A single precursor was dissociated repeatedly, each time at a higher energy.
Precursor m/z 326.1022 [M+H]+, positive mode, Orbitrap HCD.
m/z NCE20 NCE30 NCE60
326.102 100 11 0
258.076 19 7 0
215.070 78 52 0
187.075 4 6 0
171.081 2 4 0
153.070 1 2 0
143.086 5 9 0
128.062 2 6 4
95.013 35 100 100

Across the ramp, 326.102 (C18H16NO5+) is the base peak at the low end and 95.013 (C5H3O2+) at the high end.
Question: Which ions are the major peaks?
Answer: 258.076 C14H12NO4+, 215.070 C13H11O3+, 95.013 C5H3O2+
Question: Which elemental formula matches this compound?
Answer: C18H15NO5
Question: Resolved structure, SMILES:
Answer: O=C(NCCc1ccc(OC(=O)c2ccco2)cc1)c1ccco1
